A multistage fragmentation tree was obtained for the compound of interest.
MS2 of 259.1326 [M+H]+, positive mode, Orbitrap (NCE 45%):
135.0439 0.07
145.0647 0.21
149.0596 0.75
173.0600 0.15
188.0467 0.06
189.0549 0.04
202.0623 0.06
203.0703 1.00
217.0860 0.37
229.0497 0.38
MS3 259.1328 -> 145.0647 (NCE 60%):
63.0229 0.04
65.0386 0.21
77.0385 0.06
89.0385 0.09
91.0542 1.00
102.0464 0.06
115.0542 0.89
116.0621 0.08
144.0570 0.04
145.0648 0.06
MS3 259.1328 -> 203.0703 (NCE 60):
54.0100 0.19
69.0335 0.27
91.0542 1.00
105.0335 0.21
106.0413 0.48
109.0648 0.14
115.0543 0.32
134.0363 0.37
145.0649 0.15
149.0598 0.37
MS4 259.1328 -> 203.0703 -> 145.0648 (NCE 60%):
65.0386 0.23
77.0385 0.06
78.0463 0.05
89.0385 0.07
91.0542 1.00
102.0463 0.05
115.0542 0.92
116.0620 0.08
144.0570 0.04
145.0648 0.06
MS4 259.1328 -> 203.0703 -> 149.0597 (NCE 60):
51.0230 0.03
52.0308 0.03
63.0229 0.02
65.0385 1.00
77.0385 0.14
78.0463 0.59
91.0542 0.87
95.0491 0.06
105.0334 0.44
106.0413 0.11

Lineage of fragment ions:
C16H19O3+ -(C6H10O2)-> C10H9O+
C16H19O3+ -(C4H8)-> C12H11O3+ -(C2H2O2)-> C10H9O+
C16H19O3+ -(C4H8)-> C12H11O3+ -(C3H2O)-> C9H9O2+
1. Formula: C16H18O3
2. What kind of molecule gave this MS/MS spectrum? Organoheterocyclic compounds > Benzopyrans > 1-benzopyrans
3. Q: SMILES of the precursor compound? C=CC(C)(C)c1c(OC)oc2cccc(C)c2c1=O
